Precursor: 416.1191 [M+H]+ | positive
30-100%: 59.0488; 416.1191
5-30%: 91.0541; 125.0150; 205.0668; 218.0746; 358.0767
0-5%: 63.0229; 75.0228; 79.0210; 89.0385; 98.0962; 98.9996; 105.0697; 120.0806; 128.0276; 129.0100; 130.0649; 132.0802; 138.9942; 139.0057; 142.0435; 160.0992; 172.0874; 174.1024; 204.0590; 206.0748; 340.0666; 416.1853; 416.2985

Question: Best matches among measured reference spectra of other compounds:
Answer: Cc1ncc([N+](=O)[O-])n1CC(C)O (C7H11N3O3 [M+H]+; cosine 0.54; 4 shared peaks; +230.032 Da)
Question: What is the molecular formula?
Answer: C21H22ClN3O2S
Question: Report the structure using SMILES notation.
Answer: COCCn1c(CCc2ccccc2)nnc1SCC(=O)c1ccc(Cl)cc1
Question: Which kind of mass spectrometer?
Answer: Orbitrap ID-X, MSn scans merged into one pseudo-MS2
Question: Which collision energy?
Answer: merged NCE 20/40/45/60
